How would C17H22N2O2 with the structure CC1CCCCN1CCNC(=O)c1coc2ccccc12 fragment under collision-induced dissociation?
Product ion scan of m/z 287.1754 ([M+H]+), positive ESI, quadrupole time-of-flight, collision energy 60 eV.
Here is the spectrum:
strong (>30%): 145.0293 [C9H5O2+]
medium (5-30%): 89.0393 [C7H5+] 117.0341 [C8H5O+]
Ion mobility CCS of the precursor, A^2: 169.8
